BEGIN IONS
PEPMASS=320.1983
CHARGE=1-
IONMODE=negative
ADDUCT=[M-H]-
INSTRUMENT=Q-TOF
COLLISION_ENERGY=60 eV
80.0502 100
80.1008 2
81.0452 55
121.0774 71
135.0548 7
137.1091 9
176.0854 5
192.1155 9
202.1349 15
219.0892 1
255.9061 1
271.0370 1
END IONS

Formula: C17H27N3O3
Smiles: Cc1cc(C(=O)N2CCCCC2CCC(=O)O)nn1C(C)(C)C
